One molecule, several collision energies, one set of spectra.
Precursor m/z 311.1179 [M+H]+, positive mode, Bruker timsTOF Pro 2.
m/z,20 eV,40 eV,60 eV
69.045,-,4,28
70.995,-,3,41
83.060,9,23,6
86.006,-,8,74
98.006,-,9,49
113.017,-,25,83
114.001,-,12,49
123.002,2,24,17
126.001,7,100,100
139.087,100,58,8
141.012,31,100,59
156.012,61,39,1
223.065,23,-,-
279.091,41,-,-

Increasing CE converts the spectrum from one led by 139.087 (C7H11N2O+) to one led by 126.001 (C5H4NOS+).
Formula:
C13H18N4O3S
Proposed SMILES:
CCc1nc(C(C)(C)NC(=O)c2scnc2COC)no1
